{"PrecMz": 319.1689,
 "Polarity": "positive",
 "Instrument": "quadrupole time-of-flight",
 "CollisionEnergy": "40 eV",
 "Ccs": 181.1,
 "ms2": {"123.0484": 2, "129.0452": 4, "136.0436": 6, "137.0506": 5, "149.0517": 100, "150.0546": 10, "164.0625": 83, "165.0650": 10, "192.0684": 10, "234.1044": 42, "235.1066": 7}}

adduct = [M+NH4]+
formula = C14H23NO4S
groups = sulfonamide
smiles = CC1=C(C)CN(S(=O)(=O)CC2CC3COCC3O2)CC1
name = rac-1-{[(2R,3aR,6aS)-hexahydrofuro[2,3-c]furan-2-yl]methanesulfonyl}-4,5-dimethyl-1,2,3,6-tetrahydropyridine
